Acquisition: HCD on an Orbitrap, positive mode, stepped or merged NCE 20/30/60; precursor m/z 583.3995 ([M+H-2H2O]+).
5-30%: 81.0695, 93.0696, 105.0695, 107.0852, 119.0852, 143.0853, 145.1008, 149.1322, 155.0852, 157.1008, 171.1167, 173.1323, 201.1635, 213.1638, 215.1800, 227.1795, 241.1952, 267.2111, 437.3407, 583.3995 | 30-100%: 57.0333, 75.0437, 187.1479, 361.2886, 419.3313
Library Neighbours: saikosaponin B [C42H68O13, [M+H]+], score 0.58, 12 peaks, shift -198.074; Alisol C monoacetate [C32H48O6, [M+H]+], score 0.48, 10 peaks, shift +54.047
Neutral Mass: 618.4132
Formula: C36H58O8
Fragments: 419.3313 C30H43O+, 361.2886 C27H37+, 187.1479 C14H19+, 75.0437 C3H7O2+, 57.0333 C3H5O+
Class: Prenol lipids
Np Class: Terpenoids; Triterpenoids
Groups: alcohol; glycoside
Smiles: O1CC23CCC(C)(C)CC2C12C=CC1C4(C)CCC(OC5OC(C)C(O)C(O)C5O)C(C)(CO)C4CCC1(C)C2(C)CC3O
Reported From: Bupleurum chinense, Bupleurum marginatum
